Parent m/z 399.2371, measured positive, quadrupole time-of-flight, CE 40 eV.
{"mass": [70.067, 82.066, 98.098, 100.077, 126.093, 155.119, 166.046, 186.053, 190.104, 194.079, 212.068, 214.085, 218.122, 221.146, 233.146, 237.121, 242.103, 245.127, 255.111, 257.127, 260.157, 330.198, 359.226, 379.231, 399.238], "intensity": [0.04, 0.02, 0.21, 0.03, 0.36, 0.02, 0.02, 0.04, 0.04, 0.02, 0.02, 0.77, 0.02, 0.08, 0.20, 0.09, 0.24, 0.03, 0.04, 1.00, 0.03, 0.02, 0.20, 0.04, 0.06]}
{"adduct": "[M+H]+", "neutral_mass": "398.2293", "precursor_ion": "C20H30F3N4O+", "fragments": "257.127 C13H16F3N2+, 214.085 C11H11F3N+, 126.093 C7H12NO+", "formula": "C20H29F3N4O", "smiles": "CC1NCCCC1C(=O)NCc1cc(C(F)(F)F)ccc1N1CCN(C)CC1", "name": "(2R,3R)-2-methyl-N-{[2-(4-methylpiperazin-1-yl)-5-(trifluoromethyl)phenyl]methyl}piperidine-3-carboxamide"}
